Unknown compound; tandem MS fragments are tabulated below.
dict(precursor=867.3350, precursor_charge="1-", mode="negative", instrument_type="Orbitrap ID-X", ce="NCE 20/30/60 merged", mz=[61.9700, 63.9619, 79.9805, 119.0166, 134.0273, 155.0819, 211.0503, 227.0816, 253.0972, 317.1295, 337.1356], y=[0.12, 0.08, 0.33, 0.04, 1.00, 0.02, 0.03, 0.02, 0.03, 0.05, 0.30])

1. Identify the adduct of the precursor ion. [M-H]-
2. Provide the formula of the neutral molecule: C40H52F4N6O9S
3. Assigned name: Voxilaprevir
4. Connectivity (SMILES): CCC1C2CN(C(=O)C(C(C)(C)C)NC(=O)OC3CC3CCCCC(F)(F)c3nc4ccc(OC)cc4nc3O2)C1C(=O)NC1(C(=O)NS(=O)(=O)C2(C)CC2)CC1C(F)F
